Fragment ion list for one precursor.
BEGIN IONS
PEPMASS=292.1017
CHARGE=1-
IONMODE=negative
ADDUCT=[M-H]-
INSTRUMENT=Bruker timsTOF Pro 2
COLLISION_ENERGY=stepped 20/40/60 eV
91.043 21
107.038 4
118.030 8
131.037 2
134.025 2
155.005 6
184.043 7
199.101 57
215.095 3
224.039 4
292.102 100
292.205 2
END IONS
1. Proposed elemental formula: C15H19NO3S
2. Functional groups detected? amide, benzene ring
3. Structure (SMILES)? CCS(=O)(=O)c1ccc(NC(=O)CC2C=CCC2)cc1
